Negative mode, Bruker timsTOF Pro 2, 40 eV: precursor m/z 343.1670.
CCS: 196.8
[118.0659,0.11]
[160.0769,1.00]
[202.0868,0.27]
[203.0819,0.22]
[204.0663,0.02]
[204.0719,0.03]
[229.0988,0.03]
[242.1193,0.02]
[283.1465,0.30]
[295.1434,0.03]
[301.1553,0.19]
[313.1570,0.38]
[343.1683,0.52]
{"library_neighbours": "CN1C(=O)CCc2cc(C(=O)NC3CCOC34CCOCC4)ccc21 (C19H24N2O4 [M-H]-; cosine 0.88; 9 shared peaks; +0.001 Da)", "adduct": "[M-H]-", "neutral_mass": "344.1736", "candidate_formulas": "C19H24N2O4 (+1.9 ppm), C14H30FO6P (-6.2 ppm), C15H30ClFO5 (-6.7 ppm); 52 CHNOPSFCl formulas within 10 ppm", "formula": "C19H24N2O4", "neutral_losses": "CH2O (formaldehyde) to 313.1570", "name": "N-{1,8-dioxaspiro[4.5]decan-4-yl}-2-oxo-2,3,4,5-tetrahydro-1H-1-benzazepine-7-carboxamide", "smiles": "O=C1CCCc2cc(C(=O)NC3CCOC34CCOCC4)ccc2N1"}
